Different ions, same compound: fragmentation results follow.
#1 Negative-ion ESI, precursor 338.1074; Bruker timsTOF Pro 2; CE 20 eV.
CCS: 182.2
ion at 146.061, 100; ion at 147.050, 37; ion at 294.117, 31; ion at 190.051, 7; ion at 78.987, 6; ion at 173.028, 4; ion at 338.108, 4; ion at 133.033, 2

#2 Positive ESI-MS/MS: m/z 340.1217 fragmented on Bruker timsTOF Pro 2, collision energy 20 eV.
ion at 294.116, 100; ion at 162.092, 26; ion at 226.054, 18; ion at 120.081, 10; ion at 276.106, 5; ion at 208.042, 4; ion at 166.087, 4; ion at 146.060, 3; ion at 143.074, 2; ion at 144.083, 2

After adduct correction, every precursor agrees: 339.1147 from 338.1074 as [M-H]-, 339.1144 from 340.1217 as [M+H]+.
Formula	C16H21NO5S
Fragments	from the [M-H]- precursor, 294.117 C15H20NO3S-; 190.051 C10H8NO3-; 147.050 C6H11O2S-; 146.061 C9H8NO-; 78.987 CH3O2S-
Smiles	CC(C(=O)O)c1cccc(NC(=O)CS(=O)(=O)C2CCCC2)c1
